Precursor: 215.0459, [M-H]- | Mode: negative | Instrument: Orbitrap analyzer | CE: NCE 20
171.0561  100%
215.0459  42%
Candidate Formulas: C9H10F2N2S (-0.5 ppm), C8H12ClF3O (+1.4 ppm), C11H8N2O3 (-1.5 ppm), C7H12F3O2P (+2.2 ppm), C6H9ClN6O (+2.5 ppm); 6 CHNOPSFCl formulas within 5 ppm
Formula: C11H8N2O3
Precursor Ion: C11H7N2O3-
Neutral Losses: CO2 (carbon dioxide) to 171.0561
Smiles: O=c1[nH]c(-c2cccnc2)ccc1C(=O)O
